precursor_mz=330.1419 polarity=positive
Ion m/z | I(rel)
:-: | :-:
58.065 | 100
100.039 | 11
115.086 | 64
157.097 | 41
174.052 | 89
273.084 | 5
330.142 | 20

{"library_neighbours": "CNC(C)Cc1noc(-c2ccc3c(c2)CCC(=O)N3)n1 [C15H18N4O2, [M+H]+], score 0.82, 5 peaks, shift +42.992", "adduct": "[M+H]+", "candidate_formulas": "C13H29ClNO2PS (+0.3 ppm), C15H18F3N3O2 (-1.5 ppm), C8H18F3N9S (-3.6 ppm), C11H28N3O2PS2 (-4.4 ppm), C12H19F4N3O3 (-5.0 ppm); 26 CHNOPSFCl formulas within 5 ppm", "formula": "C15H18F3N3O2", "smiles": "NC(CC(=O)NCC(=O)NC1CC1)Cc1cc(F)c(F)cc1F", "instrument": "Orbitrap ID-X", "collision_energy": "NCE 20%"}
